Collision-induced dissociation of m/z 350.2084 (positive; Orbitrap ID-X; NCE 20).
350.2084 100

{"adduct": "[M+H]+", "formula": "C19H23N7"}
